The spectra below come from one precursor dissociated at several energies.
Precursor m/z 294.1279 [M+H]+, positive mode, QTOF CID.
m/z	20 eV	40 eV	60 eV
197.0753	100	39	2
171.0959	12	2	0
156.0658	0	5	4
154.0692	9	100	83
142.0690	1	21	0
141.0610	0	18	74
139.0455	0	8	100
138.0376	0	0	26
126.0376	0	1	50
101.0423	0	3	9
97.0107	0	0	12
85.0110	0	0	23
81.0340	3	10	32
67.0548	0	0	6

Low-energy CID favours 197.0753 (C9H13N2OS+), whereas high-energy CID favours 139.0455 (C7H9NS+).
{"fragments": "197.0753 C9H13N2OS+, 171.0959 C8H15N2S+, 154.0692 C8H12NS+, 142.0690 C7H12NS+, 141.0610 C7H11NS+, 139.0455 C7H9NS+, 138.0376 C7H8NS+, 126.0376 C6H8NS+", "formula": "C14H19N3O2S", "smiles": "C(CNC(=O)NCc1ccco1)c1nc(CC)c(C)s1"}
